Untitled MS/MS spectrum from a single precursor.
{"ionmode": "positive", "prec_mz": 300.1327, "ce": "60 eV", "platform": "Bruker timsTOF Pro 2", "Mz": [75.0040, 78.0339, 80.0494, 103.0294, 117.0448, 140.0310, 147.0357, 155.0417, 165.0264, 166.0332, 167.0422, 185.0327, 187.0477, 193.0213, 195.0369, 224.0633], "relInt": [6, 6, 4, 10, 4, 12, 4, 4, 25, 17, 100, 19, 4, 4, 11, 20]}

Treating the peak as [M+H]+ leaves a neutral of 300.1327 - 1.0073 = 299.1254 Da.
Got 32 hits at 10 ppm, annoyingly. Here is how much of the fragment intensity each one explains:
C9H14FN9O2 -0.1 ppm, 95%
C16H20ClF2N +0.6 ppm, 83%
C14H16F3N3O +2.9 ppm, 99%
C8H18FN5O6 +4.4 ppm, 85%
C17H15F2N3 +6.8 ppm, 90%
Final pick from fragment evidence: C14H16F3N3O, at +2.9 ppm, RDBE 7.
Sub-formulas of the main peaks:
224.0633 C10H8F2N3O+, loss of C4H9F
195.0369 C9H5F2N2O+, loss of C5H12FN
187.0477 C8H6F3N2+, loss of C6H11NO
185.0327 C8H4F3N2+, loss of C6H13NO
166.0332 C8H4F2N2+, loss of C6H13FNO
165.0264 C8H3F2N2+, loss of C6H14FNO
147.0357 C8H4FN2+, loss of C6H13F2NO
80.0494 C5H6N+, loss of C9H11F3N2O
78.0339 C5H4N+, loss of C9H13F3N2O
Substructure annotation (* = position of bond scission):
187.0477 *c1ccc2nc(C(F)(F)F)cn2c1
185.0327 *c1ccc2nc(C(F)(F)F)cn2c1
Conclusion: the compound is CN(C(=O)c1ccc2nc(C(F)(F)F)cn2c1)C(C)(C)C, formula C14H16F3N3O.
